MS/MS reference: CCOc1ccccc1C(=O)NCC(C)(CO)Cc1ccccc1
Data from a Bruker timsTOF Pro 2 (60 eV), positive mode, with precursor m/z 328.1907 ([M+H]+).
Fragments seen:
121.029 100 C7H5O2+, 93.034 34 C6H5O+, 103.054 18 C8H7+, 131.050 17 C9H7O+, 77.039 15 C6H5+, 91.054 13 C7H7+, 121.065 11 C8H9O+, 65.039 10 C5H5+, 93.070 6 C7H9+
CCS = 177.2
